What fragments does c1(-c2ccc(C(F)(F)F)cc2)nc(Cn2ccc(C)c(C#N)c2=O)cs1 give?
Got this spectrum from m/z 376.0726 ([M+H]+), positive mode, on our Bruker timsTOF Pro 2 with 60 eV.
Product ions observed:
70.996;100
145.026;4 [C7H4F3+]
171.042;4
172.037;59
215.013;3
242.025;8 [C11H7F3NS+]
CCS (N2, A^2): 186.7
